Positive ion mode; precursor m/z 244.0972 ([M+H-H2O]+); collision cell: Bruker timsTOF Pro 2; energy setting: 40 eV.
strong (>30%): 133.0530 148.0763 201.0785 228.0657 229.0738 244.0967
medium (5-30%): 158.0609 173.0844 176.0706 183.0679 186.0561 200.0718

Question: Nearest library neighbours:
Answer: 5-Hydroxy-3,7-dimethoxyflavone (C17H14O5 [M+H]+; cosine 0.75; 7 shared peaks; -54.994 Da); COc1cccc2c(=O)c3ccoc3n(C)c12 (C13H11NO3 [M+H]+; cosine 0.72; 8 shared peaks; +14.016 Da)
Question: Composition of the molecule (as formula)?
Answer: C14H15NO4
Question: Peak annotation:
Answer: 229.0738 C13H11NO3+, 228.0657 C13H10NO3+, 201.0785 C12H11NO2+, 148.0763 C9H10NO+, 133.0530 C8H7NO+
Question: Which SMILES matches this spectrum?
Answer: COc1ccc2c(c1)CCN2C(=O)C1(C(=O)O)CC1
Question: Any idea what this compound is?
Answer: 1-(5-methoxy-2,3-dihydro-1H-indole-1-carbonyl)cyclopropane-1-carboxylic acid
